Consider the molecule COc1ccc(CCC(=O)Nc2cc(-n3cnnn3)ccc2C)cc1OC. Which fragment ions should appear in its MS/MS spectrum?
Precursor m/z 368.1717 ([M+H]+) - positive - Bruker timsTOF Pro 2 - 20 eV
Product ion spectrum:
high: 148.087 / 151.076 [C9H11O2+]
mid: 193.086 [C11H13O3+] / 368.171 [C19H22N5O3+]
low: 162.103 / 165.091 [C10H13O2+] / 322.156
CCS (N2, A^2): 180.7
